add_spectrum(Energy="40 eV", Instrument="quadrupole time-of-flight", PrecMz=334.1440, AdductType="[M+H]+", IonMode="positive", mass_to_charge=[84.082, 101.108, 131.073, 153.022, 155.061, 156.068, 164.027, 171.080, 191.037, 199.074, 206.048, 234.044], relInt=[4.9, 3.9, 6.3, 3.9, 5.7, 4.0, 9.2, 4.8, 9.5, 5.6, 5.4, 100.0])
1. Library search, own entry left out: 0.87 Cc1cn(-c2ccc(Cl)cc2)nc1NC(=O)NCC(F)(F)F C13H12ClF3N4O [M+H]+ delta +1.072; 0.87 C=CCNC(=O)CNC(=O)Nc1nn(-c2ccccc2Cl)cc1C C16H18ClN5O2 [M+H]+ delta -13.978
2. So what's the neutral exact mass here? 333.1356
3. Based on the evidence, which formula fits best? C16H20ClN5O
4. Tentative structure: Cc1cn(-c2ccc(Cl)cc2)nc1NC(=O)N1CC(N(C)C)C1
